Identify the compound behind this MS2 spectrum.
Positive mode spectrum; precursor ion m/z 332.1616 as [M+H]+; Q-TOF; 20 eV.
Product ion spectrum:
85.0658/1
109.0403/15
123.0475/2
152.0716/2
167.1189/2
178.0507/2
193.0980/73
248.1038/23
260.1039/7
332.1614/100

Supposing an [M+H]+ ion, M works out to 332.1616 - 1.0073 = 331.1543 Da.
Only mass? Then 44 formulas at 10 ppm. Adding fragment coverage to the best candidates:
C10H21N9O2S +1.3 ppm, 100%
C17H21N3O4 +3.4 ppm, 98%
C10H18FN9O3 +8.0 ppm, 100%
Result: C17H21N3O4 (+3.4 ppm, RDBE 9). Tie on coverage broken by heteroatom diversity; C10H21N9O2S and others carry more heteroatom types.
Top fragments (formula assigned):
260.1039 C13H14N3O3+, loss of C4H8O
248.1038 C12H14N3O3+, loss of C5H8O
193.0980 C10H13N2O2+, loss of C7H9NO2
109.0403 C5H5N2O+, loss of C12H17NO3
Proposed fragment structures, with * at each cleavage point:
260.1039 *C(*)n1ncc(C(=O)Nc2cc(OC)ccc2O)c1C
248.1038 *n1ncc(C(=O)Nc2cc(OC)ccc2O)c1C
193.0980 *C(=O)c1cnn(C2CCOCC2)c1C
109.0403 *C(=O)c1cnn(*)c1C
Spectrum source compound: COc1ccc(O)c(NC(=O)c2cnn(C3CCOCC3)c2C)c1, C17H21N3O4.
